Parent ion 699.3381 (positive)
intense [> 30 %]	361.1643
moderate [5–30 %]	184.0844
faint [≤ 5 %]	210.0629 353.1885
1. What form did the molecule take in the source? [2M+Na]+
2. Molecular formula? C19H22N4O2
3. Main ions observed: 361.1643 C19H22N4NaO2+, 184.0844 C9H11N3Na+
4. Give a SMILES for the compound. COCc1ccccc1CNC(=O)NCCc1cn2ccccc2n1
5. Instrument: Bruker timsTOF Pro 2
6. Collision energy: 20/40/60 eV combined
7. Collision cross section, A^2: 260.1
